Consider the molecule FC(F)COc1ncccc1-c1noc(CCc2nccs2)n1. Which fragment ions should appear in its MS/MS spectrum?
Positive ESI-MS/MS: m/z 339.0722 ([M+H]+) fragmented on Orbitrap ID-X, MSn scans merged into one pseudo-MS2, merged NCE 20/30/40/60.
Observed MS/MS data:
140.016 999
112.022 615 C5H6NS+
98.006 217 C4H4NS+
58.995 147
339.072 103 C14H13F2N4O2S+
116.017 64
54.034 29
